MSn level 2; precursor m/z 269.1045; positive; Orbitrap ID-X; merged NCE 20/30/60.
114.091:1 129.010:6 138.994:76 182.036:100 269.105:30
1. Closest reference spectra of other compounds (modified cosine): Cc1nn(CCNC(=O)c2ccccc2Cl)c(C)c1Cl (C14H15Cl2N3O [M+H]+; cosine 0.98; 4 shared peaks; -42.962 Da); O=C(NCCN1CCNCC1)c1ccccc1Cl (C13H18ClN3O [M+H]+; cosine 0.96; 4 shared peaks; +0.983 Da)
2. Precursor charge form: [M+H]+
3. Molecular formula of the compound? C13H17ClN2O2
4. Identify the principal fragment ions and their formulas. 182.036 C9H9ClNO+; 138.994 C7H4ClO+
5. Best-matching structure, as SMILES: c1cc(C(=O)NCCN2CCOCC2)ccc1Cl
6. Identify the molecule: moclobemide
